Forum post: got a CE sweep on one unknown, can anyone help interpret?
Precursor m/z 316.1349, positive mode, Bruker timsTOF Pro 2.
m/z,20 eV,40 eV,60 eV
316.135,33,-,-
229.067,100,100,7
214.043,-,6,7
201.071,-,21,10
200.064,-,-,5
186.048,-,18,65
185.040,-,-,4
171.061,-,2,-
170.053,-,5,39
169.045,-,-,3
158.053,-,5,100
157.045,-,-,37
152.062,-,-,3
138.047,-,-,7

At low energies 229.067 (C14H10FO2+) dominates the spectrum; 158.053 (C11H7F+) does so at high energies.
What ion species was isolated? [M+H]+
Provide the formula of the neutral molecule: C18H18FNO3
Give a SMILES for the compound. COc1ccc(-c2ccc(C(=O)N3CCOCC3)c(F)c2)cc1
